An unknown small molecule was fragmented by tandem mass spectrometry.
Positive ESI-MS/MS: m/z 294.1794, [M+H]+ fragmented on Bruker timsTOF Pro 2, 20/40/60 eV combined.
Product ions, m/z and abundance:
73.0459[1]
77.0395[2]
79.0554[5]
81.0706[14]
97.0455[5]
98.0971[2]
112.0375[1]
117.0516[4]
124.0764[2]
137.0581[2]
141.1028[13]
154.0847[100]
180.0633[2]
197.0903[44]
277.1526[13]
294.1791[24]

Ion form [M+H]+; neutral M computed as 294.1794 - 1.0073 = 293.1721.
Searched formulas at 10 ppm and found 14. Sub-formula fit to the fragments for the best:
C13H22F3N3O +2.1 ppm, 98%
C11H19N9O +3.0 ppm, 92%
C6H19F4N9 +7.4 ppm, 54%
Final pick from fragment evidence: C13H22F3N3O, at +2.1 ppm, RDBE 3.
The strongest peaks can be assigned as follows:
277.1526 C13H20F3N2O+, loss of ammonia (H3N)
197.0903 C7H12F3N2O+, loss of C6H11N
154.0847 C6H11F3N+, loss of C7H12N2O
141.1028 C7H13N2O+, loss of C6H10F3N
117.0516 C6H7F2+, loss of C7H16FN3O
81.0706 C6H9+, loss of C7H14F3N3O
The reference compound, CC1(CC(F)(F)F)CN(C(=O)NC2CCC(CN)C2)C1, has the formula C13H22F3N3O.
